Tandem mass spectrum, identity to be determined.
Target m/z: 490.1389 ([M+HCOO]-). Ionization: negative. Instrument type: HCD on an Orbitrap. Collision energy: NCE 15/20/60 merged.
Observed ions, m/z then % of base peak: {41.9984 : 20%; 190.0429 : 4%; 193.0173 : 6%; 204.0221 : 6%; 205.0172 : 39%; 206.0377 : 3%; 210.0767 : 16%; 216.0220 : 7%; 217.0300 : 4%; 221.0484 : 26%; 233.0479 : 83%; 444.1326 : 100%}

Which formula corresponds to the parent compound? C22H24ClN3O5. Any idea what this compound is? 7'-CHLORO-1-(3,4,5-TRIMETHOXYBENZOYL)-3',4'-DIHYDRO-1'H-SPIRO[PIPERIDINE-4,2'-QUINAZOLIN]-4'-ONE. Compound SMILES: COc1cc(C(=O)N2CCC3(CC2)NC(=O)c2ccc(Cl)cc2N3)cc(OC)c1OC.
